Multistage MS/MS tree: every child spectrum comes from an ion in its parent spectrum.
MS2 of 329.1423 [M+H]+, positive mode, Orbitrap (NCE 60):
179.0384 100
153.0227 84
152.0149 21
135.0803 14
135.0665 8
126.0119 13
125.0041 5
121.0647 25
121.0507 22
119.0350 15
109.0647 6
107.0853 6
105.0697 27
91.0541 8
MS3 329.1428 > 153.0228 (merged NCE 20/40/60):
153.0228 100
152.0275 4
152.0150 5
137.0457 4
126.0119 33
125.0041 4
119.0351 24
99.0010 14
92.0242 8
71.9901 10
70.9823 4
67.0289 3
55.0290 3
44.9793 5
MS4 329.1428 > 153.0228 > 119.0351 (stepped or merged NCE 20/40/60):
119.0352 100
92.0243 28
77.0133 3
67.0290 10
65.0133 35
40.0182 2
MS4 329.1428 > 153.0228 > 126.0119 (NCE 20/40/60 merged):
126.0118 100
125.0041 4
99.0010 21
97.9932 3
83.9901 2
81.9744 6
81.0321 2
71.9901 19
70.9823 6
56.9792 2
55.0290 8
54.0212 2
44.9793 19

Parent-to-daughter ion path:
C17H21N4OS+ -(C12H16O)-> C5H5N4S+ -(H2S)-> C5H3N4+
C17H21N4OS+ -(C12H16O)-> C5H5N4S+ -(CHN)-> C4H4N3S+
Q: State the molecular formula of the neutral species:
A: C17H20N4OS
Q: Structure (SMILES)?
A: Cc1ccc(C(C)C)c(OCCSc2ncnc3nc[nH]c23)c1
